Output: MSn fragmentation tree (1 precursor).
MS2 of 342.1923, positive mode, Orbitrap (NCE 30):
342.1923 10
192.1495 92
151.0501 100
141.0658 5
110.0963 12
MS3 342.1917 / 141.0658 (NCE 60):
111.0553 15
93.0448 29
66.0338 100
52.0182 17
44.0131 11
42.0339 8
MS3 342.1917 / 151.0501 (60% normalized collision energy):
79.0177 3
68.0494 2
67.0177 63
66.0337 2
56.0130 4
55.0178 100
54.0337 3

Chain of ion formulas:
C18H24N5O2+, minus C11H17N3 gives C7H7N2O2+
ADDUCT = [M+H]+
FORMULA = C18H23N5O2
SMILES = Cc1cnn(C2CC3CCC(C2)N3C(=O)Cn2cnc(C)cc2=O)c1
